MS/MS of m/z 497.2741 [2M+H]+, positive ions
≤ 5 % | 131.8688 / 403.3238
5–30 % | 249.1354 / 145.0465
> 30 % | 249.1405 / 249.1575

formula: C14H17FN2O
instrument: Bruker timsTOF Pro 2
collision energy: 20/40/60 eV combined
ccs: 222.0
